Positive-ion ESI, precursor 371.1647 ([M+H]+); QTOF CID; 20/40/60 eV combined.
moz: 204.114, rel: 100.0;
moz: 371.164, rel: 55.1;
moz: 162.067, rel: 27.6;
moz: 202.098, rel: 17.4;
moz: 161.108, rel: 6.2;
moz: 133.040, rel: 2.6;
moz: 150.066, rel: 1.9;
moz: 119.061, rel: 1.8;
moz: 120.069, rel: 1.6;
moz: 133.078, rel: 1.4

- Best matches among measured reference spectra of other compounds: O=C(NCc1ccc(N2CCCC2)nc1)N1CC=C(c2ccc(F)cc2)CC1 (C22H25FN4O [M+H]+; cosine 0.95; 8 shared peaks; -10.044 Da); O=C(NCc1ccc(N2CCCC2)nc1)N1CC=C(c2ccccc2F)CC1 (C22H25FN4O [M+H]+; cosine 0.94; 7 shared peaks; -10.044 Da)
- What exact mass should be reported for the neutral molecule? 370.1560
- Possible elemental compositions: C19H28Cl2N2O (-1.2 ppm), C20H23ClN4O (+3.7 ppm), C17H26F4O2S (-4.2 ppm), C10H18F4N10O (-7.3 ppm); 83 CHNOPSFCl formulas within 10 ppm
- what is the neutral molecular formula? C20H23ClN4O
- Fragment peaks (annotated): 204.114 C11H14N3O+, 202.098 C11H12N3O+, 162.067 C8H8N3O+
- SMILES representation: O=C(NCc1ccc(N2CCCC2)nc1)N1CCc2c(Cl)cccc2C1
- Compound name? 5-chloro-N-{[6-(pyrrolidin-1-yl)pyridin-3-yl]methyl}-1,2,3,4-tetrahydroisoquinoline-2-carboxamide
